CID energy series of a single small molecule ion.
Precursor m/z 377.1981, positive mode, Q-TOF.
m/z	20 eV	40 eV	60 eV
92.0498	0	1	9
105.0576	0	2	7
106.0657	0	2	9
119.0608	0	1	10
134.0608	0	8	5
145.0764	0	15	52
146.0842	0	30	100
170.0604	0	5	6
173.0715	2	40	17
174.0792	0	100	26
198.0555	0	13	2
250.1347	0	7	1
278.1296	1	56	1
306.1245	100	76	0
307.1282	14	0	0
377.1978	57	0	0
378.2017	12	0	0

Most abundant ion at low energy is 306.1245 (C18H16N3O2+); at high energy it is 146.0842 (C9H10N2+).
{"adduct": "[M+H]+", "fragments": "306.1245 C18H16N3O2+, 278.1296 C17H16N3O+, 174.0792 C10H10N2O+, 173.0715 C10H9N2O+, 146.0842 C9H10N2+, 145.0764 C9H9N2+", "formula": "C22H24N4O2", "smiles": "Cc1c(NCc2cc(=O)n3cccc(C)c3n2)cccc1C(=O)N1CCCC1"}
